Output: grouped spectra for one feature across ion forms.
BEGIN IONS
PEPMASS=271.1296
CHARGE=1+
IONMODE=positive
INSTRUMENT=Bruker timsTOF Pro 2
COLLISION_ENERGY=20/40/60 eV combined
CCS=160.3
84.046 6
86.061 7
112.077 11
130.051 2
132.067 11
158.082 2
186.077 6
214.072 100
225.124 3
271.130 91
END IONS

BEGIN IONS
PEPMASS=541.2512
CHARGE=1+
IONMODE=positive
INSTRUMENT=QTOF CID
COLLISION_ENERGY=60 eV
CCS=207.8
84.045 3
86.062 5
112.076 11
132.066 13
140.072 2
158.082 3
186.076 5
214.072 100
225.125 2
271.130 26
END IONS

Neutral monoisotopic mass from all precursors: 270.1223 from 271.1296 as [M+H]+; 270.1220 from 541.2512 as [2M+H]+.
Question: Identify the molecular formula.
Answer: C12H18N2O5
Question: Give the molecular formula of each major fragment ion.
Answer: from the [2M+H]+ precursor, 271.130 C12H19N2O5+, 214.072 C9H12NO5+, 186.076 C8H12NO4+, 132.066 C5H10NO3+, 112.076 C6H10NO+
Question: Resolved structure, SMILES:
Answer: CCN1CC(C(=O)N2CCOC(C(=O)O)C2)CC1=O
